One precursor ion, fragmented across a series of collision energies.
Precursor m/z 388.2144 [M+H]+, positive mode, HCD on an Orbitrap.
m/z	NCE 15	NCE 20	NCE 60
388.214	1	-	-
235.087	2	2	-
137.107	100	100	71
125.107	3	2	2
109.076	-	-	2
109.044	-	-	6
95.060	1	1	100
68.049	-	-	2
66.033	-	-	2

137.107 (C8H13N2+) rules the low-energy spectrum, and 95.060 (C5H7N2+) rules the high-energy one.
1. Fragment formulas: 137.107 C8H13N2+; 95.060 C5H7N2+
2. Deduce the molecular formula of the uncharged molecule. C20H26FN5O2
3. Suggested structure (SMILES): CCCn1cc(CNC(=O)CN2CCN(Cc3ccc(F)cc3)C2=O)c(C)n1
4. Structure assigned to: 2-{3-[(4-FLUOROPHENYL)METHYL]-2-OXOIMIDAZOLIDIN-1-YL}-N-[(3-METHYL-1-PROPYL-1H-PYRAZOL-4-YL)METHYL]ACETAMIDE
